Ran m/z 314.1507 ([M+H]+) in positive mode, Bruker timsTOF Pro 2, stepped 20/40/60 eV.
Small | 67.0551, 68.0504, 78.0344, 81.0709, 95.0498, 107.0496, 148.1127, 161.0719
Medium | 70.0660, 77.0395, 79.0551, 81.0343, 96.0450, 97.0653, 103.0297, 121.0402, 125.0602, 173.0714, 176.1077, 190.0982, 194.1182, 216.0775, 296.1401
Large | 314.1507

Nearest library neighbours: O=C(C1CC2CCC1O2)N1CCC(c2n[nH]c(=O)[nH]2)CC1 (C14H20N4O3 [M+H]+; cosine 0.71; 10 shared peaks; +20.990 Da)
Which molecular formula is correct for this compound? C17H19N3O3
Q: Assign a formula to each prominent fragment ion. 216.0775 C11H10N3O2+, 194.1182 C11H16NO2+, 79.0551 C6H7+
Any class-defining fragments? 70.0660 = pyrrolinium (proline/pyrrolidine immonium)
Connectivity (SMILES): N#Cc1ccc(OC2CCN(C(=O)C3CC4CCC3O4)C2)nc1
